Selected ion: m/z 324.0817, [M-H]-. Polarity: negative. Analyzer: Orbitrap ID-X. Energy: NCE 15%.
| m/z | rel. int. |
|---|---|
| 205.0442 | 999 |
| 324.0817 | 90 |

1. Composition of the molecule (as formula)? C17H15N3O2S
2. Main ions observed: 205.0442 C10H9N2OS-
3. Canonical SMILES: COc1ccc(-c2csc(NC(=O)Nc3ccccc3)n2)cc1
